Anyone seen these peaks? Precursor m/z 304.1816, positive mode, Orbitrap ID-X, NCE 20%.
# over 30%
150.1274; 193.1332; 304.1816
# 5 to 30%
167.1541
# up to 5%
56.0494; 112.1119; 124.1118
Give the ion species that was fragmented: [M+H]+
Based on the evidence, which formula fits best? C17H22FN3O
Structure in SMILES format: O=C(Nc1ccccc1F)N1CC(N2CC3CCCC3C2)C1
